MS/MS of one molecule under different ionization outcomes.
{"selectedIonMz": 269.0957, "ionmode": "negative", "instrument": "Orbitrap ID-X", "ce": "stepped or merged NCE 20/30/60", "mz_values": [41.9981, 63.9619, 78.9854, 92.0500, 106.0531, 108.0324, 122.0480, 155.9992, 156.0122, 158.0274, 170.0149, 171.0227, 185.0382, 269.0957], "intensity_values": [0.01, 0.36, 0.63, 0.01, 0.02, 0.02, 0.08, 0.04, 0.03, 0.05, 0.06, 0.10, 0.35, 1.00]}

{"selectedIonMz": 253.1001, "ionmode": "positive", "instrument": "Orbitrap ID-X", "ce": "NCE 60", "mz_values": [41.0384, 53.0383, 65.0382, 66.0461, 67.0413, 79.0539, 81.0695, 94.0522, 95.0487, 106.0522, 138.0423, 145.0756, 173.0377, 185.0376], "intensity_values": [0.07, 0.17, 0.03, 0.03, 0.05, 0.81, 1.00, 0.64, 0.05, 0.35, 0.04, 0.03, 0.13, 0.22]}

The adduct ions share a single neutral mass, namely 270.1030 from 269.0957 as [M-H]-, 270.1034 from 253.1001 as [M+H-H2O]+.
1. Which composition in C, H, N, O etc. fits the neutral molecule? C12H18N2O3S
2. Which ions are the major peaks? from the [M-H]- precursor, 185.0382 C7H9N2O2S-; 171.0227 C6H7N2O2S-; 170.0149 C6H6N2O2S-; 78.9854 CH3O2S-; 63.9619 O2S-
3. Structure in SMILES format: CS(=O)(=O)c1ccc(NCC2(O)CCCC2)nc1
